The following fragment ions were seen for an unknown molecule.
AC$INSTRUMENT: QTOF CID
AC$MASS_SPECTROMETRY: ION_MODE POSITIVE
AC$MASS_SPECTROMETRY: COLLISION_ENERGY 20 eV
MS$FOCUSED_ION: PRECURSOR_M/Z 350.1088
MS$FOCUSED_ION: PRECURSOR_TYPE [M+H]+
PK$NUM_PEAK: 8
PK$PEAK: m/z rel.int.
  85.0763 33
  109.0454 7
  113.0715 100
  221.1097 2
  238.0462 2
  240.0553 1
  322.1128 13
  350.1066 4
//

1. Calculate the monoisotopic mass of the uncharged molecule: 349.1009
2. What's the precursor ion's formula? C15H17FN5O2S+
3. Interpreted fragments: 322.1128 C14H17FN5OS+; 113.0715 C5H9N2O+; 85.0763 C4H9N2+
4. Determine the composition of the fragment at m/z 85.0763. C4H9N2+
5. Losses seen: CO (carbon monoxide) to 322.1128
6. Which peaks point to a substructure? 109.0454 = fluorobenzyl
7. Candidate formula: C15H16FN5O2S
8. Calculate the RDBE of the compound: 10
9. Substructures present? amide; lactam; tertiary amine; benzene ring; piperazine; aryl fluoride
10. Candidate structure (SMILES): O=C1CN(Cc2nnc(C(=O)NCc3ccc(F)cc3)s2)CCN1
